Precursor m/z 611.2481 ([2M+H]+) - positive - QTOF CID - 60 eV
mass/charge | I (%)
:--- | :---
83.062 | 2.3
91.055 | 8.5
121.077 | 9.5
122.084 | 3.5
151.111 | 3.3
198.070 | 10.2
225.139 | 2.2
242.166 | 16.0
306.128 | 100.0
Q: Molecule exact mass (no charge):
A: 305.1198
Q: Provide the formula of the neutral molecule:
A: C15H19N3O2S
Q: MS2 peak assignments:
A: 198.070 C8H12N3OS+; 122.084 C7H10N2+; 121.077 C7H9N2+; 91.055 C7H7+
Q: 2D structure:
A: O=S(=O)(Cc1ccccc1)NCC1CCn2ccnc2C1
Q: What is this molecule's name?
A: N-({5H,6H,7H,8H-imidazo[1,2-a]pyridin-7-yl}methyl)-1-phenylmethanesulfonamide
